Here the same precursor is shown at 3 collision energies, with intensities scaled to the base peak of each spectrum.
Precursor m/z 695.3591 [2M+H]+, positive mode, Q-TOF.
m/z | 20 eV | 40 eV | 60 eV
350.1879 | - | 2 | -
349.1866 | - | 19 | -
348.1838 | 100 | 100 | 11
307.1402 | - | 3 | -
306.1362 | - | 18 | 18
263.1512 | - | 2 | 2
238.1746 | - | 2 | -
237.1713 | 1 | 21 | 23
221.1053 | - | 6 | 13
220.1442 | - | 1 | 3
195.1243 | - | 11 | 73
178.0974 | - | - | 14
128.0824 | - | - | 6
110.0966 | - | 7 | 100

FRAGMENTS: 306.1362 C14H17FN5O2+, 237.1713 C12H21N4O+, 195.1243 C9H15N4O+, 178.0974 C9H12N3O+, 110.0966 C7H12N+
FORMULA: C17H22FN5O2
SMILES: CC(C)n1c(C2C(C3CC3)CCN2C(=O)c2cc(F)c[nH]2)n[nH]c1=O
